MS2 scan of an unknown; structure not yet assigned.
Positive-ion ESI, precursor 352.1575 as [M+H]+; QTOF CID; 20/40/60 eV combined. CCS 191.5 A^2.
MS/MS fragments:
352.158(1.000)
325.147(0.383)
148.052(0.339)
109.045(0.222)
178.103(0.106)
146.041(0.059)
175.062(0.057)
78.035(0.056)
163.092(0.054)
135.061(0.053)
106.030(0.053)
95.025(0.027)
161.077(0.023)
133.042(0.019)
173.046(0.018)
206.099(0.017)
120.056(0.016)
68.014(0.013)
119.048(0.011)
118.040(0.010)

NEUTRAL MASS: 351.1495
DIAGNOSTIC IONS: 109.045 = fluorobenzyl
FORMULA: C19H18FN5O
RDBE: 13
SMILES: O=C(c1ccc(-n2cncn2)nc1)N1CCC(Cc2ccc(F)cc2)C1
